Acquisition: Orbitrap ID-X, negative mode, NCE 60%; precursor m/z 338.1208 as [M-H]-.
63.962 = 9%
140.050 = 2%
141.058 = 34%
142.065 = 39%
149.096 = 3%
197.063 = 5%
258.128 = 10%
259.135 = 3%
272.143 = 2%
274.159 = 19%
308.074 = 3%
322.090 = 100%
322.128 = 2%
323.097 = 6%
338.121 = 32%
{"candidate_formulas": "C8H21F3N5O4P (-0.7 ppm), C12H22F5NO2S (-3.1 ppm), C20H21NO2S (-3.6 ppm); 31 CHNOPSFCl formulas within 5 ppm", "formula": "C20H21NO2S", "smiles": "c1cccc2ccc(NS(=O)(=O)c3ccc(C(C)(C)C)cc3)cc12"}
